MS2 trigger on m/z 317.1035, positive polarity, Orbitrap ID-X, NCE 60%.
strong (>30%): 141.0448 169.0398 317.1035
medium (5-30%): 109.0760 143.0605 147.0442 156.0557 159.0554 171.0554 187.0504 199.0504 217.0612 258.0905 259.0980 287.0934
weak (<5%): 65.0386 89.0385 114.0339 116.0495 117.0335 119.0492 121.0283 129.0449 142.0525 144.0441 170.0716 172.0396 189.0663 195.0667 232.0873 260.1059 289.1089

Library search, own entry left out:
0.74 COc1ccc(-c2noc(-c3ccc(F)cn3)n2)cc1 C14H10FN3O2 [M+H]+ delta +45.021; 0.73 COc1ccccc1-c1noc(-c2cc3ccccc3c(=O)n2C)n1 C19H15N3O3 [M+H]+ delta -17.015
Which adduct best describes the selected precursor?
[M+H]+
Formulas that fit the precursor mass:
C9H14FN8O2P (+0.3 ppm), C18H12N4O2 (+0.6 ppm), C12H18Cl2N6 (-2.5 ppm), C13H12F4N4O (+4.7 ppm); 31 CHNOPSFCl formulas within 5 ppm
Formula:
C18H12N4O2
Ion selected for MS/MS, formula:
C18H13N4O2+
Losses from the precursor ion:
CH2O (formaldehyde) to 287.0934
Inferred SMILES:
c1ccc(-c2nc3nccc(-c4ccc5c(c4)OCO5)n3n2)cc1
